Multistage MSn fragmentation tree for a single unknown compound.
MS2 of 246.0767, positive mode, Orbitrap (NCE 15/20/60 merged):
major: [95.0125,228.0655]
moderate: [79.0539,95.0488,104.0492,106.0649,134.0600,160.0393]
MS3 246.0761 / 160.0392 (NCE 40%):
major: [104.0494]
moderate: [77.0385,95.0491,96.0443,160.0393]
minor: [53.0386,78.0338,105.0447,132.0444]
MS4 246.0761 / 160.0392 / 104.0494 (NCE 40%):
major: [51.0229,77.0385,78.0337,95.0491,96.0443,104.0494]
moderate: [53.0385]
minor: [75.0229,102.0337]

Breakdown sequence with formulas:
C13H12NO4+, minus C4H6O2 gives C9H6NO2+, minus C2O2 gives C7H6N+
ADDUCT	[M+H]+
FORMULA	C13H11NO4
SMILES	Cc1cccc(C(=O)O)c1NC(=O)c1ccco1
